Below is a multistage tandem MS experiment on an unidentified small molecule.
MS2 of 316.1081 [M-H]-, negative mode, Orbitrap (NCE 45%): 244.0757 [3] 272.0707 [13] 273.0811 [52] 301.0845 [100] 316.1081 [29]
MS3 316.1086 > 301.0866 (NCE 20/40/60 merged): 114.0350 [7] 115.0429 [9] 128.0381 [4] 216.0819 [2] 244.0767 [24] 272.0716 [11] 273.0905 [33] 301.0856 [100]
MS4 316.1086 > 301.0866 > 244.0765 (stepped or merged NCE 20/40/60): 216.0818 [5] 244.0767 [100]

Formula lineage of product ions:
C19H14N3O2- -(CH3)-> C18H11N3O2-
Q: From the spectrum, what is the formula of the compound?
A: C19H15N3O2
Q: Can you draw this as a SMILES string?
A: c1cccc(-c2cc(=O)n3[nH]c(-c4cccc(OC)c4)cc3n2)c1
